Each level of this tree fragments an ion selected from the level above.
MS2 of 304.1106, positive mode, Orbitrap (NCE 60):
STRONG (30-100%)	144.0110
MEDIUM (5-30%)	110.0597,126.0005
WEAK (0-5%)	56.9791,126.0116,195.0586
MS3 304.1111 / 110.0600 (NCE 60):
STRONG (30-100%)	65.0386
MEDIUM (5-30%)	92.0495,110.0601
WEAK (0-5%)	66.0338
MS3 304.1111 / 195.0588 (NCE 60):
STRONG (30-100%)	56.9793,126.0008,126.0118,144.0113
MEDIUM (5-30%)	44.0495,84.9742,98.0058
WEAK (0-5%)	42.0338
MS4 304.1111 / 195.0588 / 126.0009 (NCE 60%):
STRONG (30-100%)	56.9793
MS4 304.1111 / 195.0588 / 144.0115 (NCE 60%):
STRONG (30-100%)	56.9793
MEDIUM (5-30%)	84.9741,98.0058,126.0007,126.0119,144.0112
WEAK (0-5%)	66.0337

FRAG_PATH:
C15H18N3O2S+, minus C9H10N2OS gives C6H8NO+
C15H18N3O2S+, minus C6H7NO gives C9H11N2OS+, minus C4H7N gives C5H4NOS+
Q: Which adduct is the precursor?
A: [M+H]+
Q: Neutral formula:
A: C15H17N3O2S
Q: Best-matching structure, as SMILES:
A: Cc1ccc(OC2CCN(C(=O)c3csc(C)n3)C2)nc1
